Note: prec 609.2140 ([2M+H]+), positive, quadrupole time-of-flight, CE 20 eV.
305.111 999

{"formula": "C13H15F3N2O3", "fragments": "305.111 C13H16F3N2O3+", "rdbe": "6", "groups": "amide; lactam; furan; trifluoromethyl", "smiles": "CC1(C)NC(=O)CCC1NC(=O)c1ccoc1C(F)(F)F"}
